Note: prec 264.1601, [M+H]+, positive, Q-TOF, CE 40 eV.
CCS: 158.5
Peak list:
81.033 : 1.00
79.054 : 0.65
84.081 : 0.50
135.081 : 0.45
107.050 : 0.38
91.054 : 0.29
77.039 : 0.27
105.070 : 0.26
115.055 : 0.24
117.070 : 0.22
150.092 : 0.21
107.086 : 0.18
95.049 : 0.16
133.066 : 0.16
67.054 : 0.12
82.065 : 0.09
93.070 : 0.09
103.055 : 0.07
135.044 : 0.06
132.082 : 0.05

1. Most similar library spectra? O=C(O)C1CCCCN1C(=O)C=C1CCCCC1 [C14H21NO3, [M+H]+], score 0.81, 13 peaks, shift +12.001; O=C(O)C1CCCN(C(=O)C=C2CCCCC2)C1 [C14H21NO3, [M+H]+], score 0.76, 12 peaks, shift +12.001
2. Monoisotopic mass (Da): 263.1521
3. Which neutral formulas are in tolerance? C8H21N7OS (0.0 ppm), C12H22FNO4 (-1.8 ppm), C15H21NO3 (+2.6 ppm); 8 CHNOPSFCl formulas within 10 ppm
4. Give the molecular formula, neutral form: C15H21NO3
5. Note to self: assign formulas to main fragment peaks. 135.081 C9H11O+; 107.050 C7H7O+; 105.070 C8H9+; 91.054 C7H7+; 84.081 C5H10N+; 81.033 C5H5O+; 79.054 C6H7+; 77.039 C6H5+
6. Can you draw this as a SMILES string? C1CCCN(C(=O)CC2(O)CCC2)C1c1ccco1
